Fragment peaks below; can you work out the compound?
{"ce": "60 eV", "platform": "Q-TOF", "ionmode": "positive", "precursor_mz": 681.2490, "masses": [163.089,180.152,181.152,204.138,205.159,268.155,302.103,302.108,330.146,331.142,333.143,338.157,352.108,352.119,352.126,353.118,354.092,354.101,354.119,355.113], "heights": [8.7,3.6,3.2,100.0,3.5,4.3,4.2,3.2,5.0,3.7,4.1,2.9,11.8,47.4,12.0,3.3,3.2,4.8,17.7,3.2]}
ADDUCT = [2M+Na]+
FORMULA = C18H20ClN3O
GROUPS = amide, benzene ring, pyrazole, aryl chloride
SMILES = Cn1cc(C(=O)NC2CC2c2ccc(Cl)cc2)c(C2CCC2)n1
